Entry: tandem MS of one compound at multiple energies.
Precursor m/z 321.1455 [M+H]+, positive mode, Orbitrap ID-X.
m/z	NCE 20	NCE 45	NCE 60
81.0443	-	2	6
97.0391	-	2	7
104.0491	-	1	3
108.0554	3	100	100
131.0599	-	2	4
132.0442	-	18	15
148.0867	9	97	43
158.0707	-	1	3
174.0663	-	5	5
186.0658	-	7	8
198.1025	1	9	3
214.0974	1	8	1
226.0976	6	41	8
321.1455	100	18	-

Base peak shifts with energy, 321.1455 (C17H17N6O+) first, then 108.0554 (C5H6N3+) at the top of the ramp.
Question: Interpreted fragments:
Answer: 226.0976 C13H12N3O+, 148.0867 C8H10N3+, 132.0442 C8H6NO+, 108.0554 C5H6N3+
Question: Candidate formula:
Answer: C17H16N6O
Question: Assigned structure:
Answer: O=c1ccc(-c2ccncc2)nn1CC1CN(c2ncccn2)C1
